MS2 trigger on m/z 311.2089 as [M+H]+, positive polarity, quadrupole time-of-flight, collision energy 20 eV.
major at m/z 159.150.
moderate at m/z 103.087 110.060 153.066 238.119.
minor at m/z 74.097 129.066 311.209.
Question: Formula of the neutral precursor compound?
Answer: C15H26N4O3
Question: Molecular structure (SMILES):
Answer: CCN(CC(=O)NC(C)(C)C)C(=O)NCc1nc(C)c(C)o1
Question: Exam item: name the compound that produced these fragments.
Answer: N-tert-butyl-2-({[(4,5-dimethyl-1,3-oxazol-2-yl)methyl]carbamoyl}(ethyl)amino)acetamide
